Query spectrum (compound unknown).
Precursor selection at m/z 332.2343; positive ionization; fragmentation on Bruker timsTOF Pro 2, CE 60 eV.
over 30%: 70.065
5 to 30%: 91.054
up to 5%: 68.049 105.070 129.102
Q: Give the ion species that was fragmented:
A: [M+H]+
Q: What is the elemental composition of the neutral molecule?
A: C19H29N3O2
Q: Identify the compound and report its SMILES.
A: CNC(=O)C1CCCN1C(=O)NCC(Cc1ccccc1)C(C)C
